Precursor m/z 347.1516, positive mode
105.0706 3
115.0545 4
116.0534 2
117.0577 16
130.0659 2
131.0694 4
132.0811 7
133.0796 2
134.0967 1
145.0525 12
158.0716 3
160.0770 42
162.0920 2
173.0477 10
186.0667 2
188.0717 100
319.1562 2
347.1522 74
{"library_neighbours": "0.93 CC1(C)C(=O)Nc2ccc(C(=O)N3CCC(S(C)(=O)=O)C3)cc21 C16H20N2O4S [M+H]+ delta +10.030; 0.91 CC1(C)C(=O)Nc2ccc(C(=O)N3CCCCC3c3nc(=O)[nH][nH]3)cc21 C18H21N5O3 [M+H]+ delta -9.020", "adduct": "[M+H]+", "candidate_formulas": "C17H27FO2S2 (+1.9 ppm), C20H18N4O2 (+3.9 ppm), C9H26N6O4S2 (-4.0 ppm); 72 CHNOPSFCl formulas within 10 ppm", "formula": "C20H18N4O2", "rdbe": "14", "smiles": "CC1(C)C(=O)Nc2ccc(C(=O)Nc3ccc(-c4cc[nH]n4)cc3)cc21", "instrument": "Bruker timsTOF Pro 2", "collision_energy": "stepped 20/40/60 eV", "ccs": "204.1"}
